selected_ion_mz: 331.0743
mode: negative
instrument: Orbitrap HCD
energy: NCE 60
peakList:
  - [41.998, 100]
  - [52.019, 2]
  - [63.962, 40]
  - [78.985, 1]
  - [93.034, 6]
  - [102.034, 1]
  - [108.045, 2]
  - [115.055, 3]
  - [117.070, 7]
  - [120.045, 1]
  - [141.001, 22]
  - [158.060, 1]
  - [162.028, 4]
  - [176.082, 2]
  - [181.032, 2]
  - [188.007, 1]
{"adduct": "[M-H]-", "candidate_formulas": "C17H17FN2S2 (-0.4 ppm), C11H16F4N2O3S (-0.6 ppm), C22H11F3 (+0.9 ppm), C14H18F2N2OS2 (-3.9 ppm), C16H16N2O4S (-4.5 ppm); 44 CHNOPSFCl formulas within 5 ppm", "formula": "C16H16N2O4S", "precursor_ion": "C16H15N2O4S-", "fragments": "141.001 C6H5O2S-; 63.962 O2S-; 41.998 CNO-", "rdbe": "10", "smiles": "O=C(NOCc1cccnc1)C1CCS(=O)(=O)c2ccccc21"}
